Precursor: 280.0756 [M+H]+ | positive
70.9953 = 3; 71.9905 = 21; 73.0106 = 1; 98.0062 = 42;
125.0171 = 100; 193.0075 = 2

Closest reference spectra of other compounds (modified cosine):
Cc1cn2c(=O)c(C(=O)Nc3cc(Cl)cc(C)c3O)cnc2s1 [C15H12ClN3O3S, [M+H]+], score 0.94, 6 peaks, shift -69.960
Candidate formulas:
C12H10F5NO (+0.2 ppm), C8H16ClF2NO5 (-0.7 ppm), C7H16F3N3OS2 (-1.3 ppm), C12H13N3O3S (+2.0 ppm), C13H6FN7 (+5.2 ppm); 39 CHNOPSFCl formulas within 10 ppm
Assigned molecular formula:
C12H13N3O3S
Formula, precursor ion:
C12H14N3O3S+
Structure, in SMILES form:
C=CC(CO)NC(=O)c1cnc2sc(C)cn2c1=O
MS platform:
Bruker timsTOF Pro 2
Collision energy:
60 eV
CCS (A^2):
159.4
